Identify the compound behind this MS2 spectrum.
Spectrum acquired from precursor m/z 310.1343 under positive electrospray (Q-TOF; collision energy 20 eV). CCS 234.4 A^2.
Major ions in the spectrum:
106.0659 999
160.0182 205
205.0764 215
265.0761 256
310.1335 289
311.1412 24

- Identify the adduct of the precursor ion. [M+H]+
- Calculate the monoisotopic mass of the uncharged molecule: 309.1259
- Deduce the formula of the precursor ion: C13H20N5O2S+
- Looking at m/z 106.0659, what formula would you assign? C7H8N+
- Chemical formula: C13H19N5O2S
- rdbe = 7
- Tentative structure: CC(c1cccnc1)n1cc(CCS(=O)(=O)N(C)C)nn1
- Proper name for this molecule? N,N-dimethyl-2-{1-[(1S)-1-(pyridin-3-yl)ethyl]-1H-1,2,3-triazol-4-yl}ethane-1-sulfonamide
